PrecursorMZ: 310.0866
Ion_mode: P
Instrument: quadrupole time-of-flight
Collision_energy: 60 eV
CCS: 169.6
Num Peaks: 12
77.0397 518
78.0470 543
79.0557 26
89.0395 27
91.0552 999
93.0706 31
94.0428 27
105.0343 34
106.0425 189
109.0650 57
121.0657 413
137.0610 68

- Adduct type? [M+H]+
- What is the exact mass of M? 309.0783
- Looking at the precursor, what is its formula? C13H16N3O4S+
- What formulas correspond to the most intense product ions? 121.0657 C8H9O+; 109.0650 C7H9O+; 91.0552 C7H7+; 78.0470 C6H6+; 77.0397 C6H5+
- Which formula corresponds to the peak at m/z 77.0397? C6H5+
- Seeing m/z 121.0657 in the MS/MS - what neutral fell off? C5H7N3O3S
- Are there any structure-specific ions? 77.0397 = phenyl
- Provide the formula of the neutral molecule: C13H15N3O4S
- Unsaturation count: 8
- Functional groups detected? methoxy, aniline nitrogen, sulfonamide, benzene ring
- Propose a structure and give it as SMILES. COc1ccc(S(=O)(=O)Nc2nnc(C3CC3)o2)c(C)c1
- Proper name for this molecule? N-(5-cyclopropyl-1,3,4-oxadiazol-2-yl)-4-methoxy-2-methylbenzene-1-sulfonamide
